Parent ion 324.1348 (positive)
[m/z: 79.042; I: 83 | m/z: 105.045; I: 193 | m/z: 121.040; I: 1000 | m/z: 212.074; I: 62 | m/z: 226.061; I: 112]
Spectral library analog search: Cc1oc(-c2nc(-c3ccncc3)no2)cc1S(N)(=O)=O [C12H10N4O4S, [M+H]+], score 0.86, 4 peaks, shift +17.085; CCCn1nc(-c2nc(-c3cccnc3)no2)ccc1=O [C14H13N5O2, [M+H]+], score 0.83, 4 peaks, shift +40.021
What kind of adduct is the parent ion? [M+H]+
Elemental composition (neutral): C18H17N3O3
Formula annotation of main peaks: 226.061 C12H8N3O2+, 79.042 C5H5N+
IHD? 12
Structure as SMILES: COc1ccc(-c2nc(-c3ccncc3)no2)c(OCC2CC2)c1
Instrument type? Bruker timsTOF Pro 2
Which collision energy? 60 eV
CCS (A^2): 186.5
